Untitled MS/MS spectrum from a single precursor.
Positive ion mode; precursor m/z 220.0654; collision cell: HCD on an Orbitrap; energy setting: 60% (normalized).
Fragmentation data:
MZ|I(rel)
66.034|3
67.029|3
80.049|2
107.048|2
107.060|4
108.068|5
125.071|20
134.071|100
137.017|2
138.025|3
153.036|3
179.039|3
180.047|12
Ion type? [M+H]+
Composition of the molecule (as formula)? C9H9N5S
Propose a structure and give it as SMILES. Cc1cc(C)n2nc(SCC#N)nc2n1
